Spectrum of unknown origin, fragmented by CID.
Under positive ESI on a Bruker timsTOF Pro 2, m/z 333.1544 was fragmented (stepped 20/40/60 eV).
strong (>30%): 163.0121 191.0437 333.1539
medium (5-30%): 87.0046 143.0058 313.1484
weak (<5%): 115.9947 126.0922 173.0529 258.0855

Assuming [M+H]+, subtracting the adduct gives 333.1544 - 1.0073 = 332.1471 Da for the neutral.
Formula: C14H19F3N4O2, +3.4 ppm, RDBE 6 (one of 48 candidates at 10 ppm).
Here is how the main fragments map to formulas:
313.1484 C14H19F2N4O2+, loss of hydrogen fluoride (FH)
258.0855 C11H11F3N3O+, loss of C3H9NO
191.0437 C7H6F3N2O+, loss of C7H14N2O
163.0121 C5H2F3N2O+, loss of C9H18N2O
Annotation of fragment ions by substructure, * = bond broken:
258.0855 *C1CN(C(=O)c2cn(CC)nc2C(F)(F)F)CC1*
191.0437 *C(=O)c1cn(CC)nc1C(F)(F)F
163.0121 *C(=O)c1cn(*)nc1C(F)(F)F
With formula C14H19F3N4O2, the structure that explains the spectrum is c1(C(F)(F)F)nn(CC)cc1C(=O)N1CC2OCCN(C)C2C1.
Stereochemistry: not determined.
